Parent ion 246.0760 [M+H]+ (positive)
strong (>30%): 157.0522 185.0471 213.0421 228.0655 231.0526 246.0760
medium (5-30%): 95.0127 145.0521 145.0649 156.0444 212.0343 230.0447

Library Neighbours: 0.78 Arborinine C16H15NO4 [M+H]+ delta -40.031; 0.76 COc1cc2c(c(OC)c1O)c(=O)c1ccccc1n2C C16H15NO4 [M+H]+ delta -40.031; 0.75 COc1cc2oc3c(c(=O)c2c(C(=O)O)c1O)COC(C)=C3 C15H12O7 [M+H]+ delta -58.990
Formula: C13H11NO4
Fragments: 231.0526 C12H9NO4+; 228.0655 C13H10NO3+; 185.0471 C11H7NO2+
Name: 6-(2-methoxyphenyl)-2-oxo-1,2-dihydropyridine-3-carboxylic acid
Smiles: COc1ccccc1-c1ccc(C(=O)O)c(=O)[nH]1
Instrument: Orbitrap ID-X
Collision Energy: NCE 45
